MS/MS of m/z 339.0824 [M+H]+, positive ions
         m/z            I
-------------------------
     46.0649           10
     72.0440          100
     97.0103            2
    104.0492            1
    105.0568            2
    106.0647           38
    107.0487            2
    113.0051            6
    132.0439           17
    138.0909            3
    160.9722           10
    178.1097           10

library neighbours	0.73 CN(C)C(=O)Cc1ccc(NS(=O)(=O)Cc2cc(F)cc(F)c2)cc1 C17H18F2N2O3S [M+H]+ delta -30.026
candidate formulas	C18H14F4S (-0.3 ppm), C16H11FN6S (+0.4 ppm), C20H12F2O3 (-1.0 ppm), C15H18N2O3S2 (-2.3 ppm), C7H17ClF2N6O3S (+3.5 ppm); 54 CHNOPSFCl formulas within 5 ppm
formula	C15H18N2O3S2
fragments	178.1097 C10H14N2O+, 160.9722 C5H5O2S2+, 132.0439 C8H6NO+, 106.0647 C7H8N+, 72.0440 C3H6NO+
groups	amide, aniline nitrogen, sulfonamide, benzene ring, thiophene
smiles	Cc1ccc(S(=O)(=O)Nc2ccc(CC(=O)N(C)C)cc2)s1
instrument	Orbitrap ID-X
collision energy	NCE 60
